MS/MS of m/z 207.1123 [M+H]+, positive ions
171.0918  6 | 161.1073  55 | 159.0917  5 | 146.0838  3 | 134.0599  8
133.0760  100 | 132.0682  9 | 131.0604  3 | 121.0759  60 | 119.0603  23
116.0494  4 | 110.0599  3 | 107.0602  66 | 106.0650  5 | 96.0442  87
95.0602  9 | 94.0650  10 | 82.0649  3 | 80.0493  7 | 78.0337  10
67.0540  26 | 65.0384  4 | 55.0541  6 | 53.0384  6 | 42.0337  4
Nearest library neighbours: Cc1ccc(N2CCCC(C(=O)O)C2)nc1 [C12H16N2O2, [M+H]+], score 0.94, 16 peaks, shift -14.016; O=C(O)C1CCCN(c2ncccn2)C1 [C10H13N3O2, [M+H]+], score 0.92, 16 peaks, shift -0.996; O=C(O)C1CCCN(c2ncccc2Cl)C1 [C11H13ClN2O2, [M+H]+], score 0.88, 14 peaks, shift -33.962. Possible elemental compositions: C6H15ClN6 (+1.7 ppm), C11H14N2O2 (-2.4 ppm). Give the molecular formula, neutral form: C11H14N2O2. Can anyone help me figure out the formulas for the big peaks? 133.0760 C8H9N2+; 107.0602 C6H7N2+; 96.0442 C5H6NO+. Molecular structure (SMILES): O=C(O)C1CCCN(c2ccccn2)C1. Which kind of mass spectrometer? Orbitrap ID-X. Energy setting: NCE 60%.
